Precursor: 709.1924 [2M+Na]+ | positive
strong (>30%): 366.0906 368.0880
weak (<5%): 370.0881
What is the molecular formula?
C16H22ClNO3S
Total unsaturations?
6
Which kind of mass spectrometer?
Bruker timsTOF Pro 2
CE:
40 eV
CCS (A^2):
256.4
